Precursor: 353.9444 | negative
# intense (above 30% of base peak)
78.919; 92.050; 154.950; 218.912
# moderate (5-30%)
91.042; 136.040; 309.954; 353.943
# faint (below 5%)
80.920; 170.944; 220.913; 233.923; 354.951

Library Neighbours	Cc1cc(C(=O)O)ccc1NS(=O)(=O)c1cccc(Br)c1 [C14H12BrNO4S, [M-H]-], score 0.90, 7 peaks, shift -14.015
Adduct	[M-H]-
Formula	C13H10BrNO4S
Fragments	309.954 C12H9BrNO2S-, 233.923 C6H5BrNO2S-, 218.912 C6H4BrO2S-, 154.950 C6H4Br-, 136.040 C7H6NO2-, 92.050 C6H6N-, 78.919 Br-
Neutral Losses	CO2 (carbon dioxide) to 309.954
Diagnostic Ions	78.919 = bromide
Groups	carboxylic acid, aniline nitrogen, sulfonamide, benzene ring, aryl bromide
Smiles	O=C(O)c1cccc(NS(=O)(=O)c2ccc(Br)cc2)c1
Name	3-(4-bromobenzenesulfonamido)benzoic acid
Instrument	Bruker timsTOF Pro 2
Collision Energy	40 eV
Ccs	168.8
